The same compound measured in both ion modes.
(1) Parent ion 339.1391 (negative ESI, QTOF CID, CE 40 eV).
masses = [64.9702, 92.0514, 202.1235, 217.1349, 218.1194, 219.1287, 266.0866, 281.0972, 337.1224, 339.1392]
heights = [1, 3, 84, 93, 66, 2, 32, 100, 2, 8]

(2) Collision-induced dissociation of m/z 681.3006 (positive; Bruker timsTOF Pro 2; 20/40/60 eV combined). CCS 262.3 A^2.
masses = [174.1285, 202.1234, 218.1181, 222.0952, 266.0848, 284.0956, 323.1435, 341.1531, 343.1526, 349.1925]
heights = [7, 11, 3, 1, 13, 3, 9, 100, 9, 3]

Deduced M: 340.1464 from 339.1391 as [M-H]-; 340.1467 from 681.3006 as [2M+H]+.
Q: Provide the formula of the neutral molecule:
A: C16H24N2O4S
Q: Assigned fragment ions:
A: from the [2M+H]+ precursor, 341.1531 C16H25N2O4S+; 266.0848 C13H16NO3S+; 202.1234 C13H16NO+; 174.1285 C12H16N+
Q: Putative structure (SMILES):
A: CC(O)CNS(=O)(=O)c1ccc(C(=O)N2CCCCCC2)cc1
Q: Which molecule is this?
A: 4-(azepane-1-carbonyl)-N-(2-hydroxypropyl)benzene-1-sulfonamide
